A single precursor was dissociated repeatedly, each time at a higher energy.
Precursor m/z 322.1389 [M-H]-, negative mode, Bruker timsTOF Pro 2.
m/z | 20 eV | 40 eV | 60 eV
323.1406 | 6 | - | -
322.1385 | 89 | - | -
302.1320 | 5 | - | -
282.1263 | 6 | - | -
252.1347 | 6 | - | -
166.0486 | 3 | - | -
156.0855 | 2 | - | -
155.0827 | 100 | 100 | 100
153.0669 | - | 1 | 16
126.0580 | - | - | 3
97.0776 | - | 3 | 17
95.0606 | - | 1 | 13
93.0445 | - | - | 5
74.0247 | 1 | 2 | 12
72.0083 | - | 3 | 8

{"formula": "C13H20F3N3O3", "smiles": "CC(C)C(NC(=O)N1CCC2OCC(=O)NC2C1)C(F)(F)F"}
